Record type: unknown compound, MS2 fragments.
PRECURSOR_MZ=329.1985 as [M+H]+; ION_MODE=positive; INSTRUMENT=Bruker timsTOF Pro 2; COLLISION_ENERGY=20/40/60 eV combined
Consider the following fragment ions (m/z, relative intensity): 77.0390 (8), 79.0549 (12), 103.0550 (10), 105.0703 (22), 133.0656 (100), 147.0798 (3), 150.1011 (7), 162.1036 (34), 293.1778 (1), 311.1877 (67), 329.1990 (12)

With [M+H]+ as the ion type, we get M = 329.1985 - 1.0073 = 328.1912.
10 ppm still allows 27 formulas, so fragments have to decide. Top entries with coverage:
C15H25FN4O3 +0.5 ppm, 99%
C16H29N2O3P -1.1 ppm, 99%
C18H24N4O2 +4.0 ppm, 97%
C11H21FN10O +8.7 ppm, 97%
Fragment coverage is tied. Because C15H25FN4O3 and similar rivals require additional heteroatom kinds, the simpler C18H24N4O2 is chosen (+4.0 ppm; RDBE 9).
Main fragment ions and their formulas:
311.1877 C18H23N4O+, loss of water (H2O)
162.1036 C9H12N3+, loss of C9H13NO2
147.0798 C10H11O+, loss of C8H14N4O
133.0656 C9H9O+, loss of C9H16N4O
105.0703 C8H9+, loss of C10H16N4O2
103.0550 C8H7+, loss of C10H18N4O2
79.0549 C6H7+, loss of C12H18N4O2
77.0390 C6H5+, loss of C12H20N4O2; phenyl
Pieces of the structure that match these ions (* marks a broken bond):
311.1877 *C1CC(c2nnc(C)[nH]2)CC1CNC(=O)c1ccc(CC)cc1
162.1036 *CC1CC(c2nnc(C)[nH]2)CC1*
133.0656 *C(=O)c1ccc(CC)cc1
105.0703 *c1ccc(CC)cc1
Output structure CCc1ccc(C(=O)NCC2CC(c3nnc(C)[nH]3)CC2O)cc1, formula C18H24N4O2.
